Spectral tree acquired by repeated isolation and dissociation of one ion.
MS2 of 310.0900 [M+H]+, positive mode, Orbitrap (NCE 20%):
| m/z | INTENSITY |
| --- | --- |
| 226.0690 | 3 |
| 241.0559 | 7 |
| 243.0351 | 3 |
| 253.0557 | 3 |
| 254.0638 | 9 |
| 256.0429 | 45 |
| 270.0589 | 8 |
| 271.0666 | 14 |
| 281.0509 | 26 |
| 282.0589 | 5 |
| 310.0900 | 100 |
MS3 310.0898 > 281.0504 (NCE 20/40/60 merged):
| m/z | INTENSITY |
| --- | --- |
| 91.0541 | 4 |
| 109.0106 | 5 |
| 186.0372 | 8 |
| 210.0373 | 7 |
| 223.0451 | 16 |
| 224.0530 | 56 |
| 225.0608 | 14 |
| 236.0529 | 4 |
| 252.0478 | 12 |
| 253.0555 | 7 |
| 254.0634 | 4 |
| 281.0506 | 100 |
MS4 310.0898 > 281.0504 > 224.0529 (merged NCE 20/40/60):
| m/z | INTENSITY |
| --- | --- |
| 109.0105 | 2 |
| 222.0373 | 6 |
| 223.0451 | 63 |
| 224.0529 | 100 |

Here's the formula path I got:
C18H16NO2S+ -(C2H5)-> C16H11NO2S+ -(C2HO2)-> C14H10NS+
Question: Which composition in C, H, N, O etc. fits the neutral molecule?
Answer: C18H15NO2S
Question: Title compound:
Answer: 2-[3-ethoxy-4-(2-propynyloxy)phenyl]-1,3-benzothiazole
Question: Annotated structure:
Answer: C#CCOc1ccc(-c2nc3ccccc3s2)cc1OCC
